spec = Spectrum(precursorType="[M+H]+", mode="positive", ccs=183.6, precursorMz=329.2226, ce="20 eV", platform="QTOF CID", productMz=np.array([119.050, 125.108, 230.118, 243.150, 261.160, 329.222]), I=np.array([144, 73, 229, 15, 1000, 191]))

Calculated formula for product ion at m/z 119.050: C8H7O+
Identify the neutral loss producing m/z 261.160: C5H8
Deduce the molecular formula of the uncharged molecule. C20H28N2O2
Predicted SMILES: Cc1ccc(C(=O)N2CCCC(C(=O)N(C)C(C)C3CC3)C2)cc1
